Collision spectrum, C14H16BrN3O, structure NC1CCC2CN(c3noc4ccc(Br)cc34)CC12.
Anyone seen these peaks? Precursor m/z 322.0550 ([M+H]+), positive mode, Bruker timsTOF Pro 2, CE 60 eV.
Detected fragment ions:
strong (>30%): 77.0394 [C6H5+] 79.0549 [C6H7+] 80.0504 [C5H6N+] 81.0705 [C6H9+] 119.0372 [C7H5NO+] 142.9494 167.9448 [C6H3BrN+] 168.9523 [C6H4BrN+] 196.9475 [C7H4BrNO+] 197.9550 [C7H5BrNO+]
medium (5-30%): 91.0549 [C7H7+] 108.0811 [C7H10N+] 146.0481 [C8H6N2O+] 154.9498 179.9450 [C7H3BrN+] 224.9661 [C8H6BrN2O+]
Ion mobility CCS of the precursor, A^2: 168.3
